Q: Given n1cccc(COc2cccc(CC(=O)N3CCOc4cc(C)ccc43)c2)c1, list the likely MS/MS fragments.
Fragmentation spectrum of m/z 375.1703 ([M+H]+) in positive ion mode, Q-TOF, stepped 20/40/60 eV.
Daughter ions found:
+++ above 30% of base peak: 93.058 [C6H7N+] 150.092 [C9H12NO+] 198.092 [C13H12NO+] 226.087 [C14H12NO2+] 375.171 [C23H23N2O3+]. ++ 5-30%: 92.050 [C6H6N+] 149.084 [C9H11NO+] 170.097 [C12H12N+].
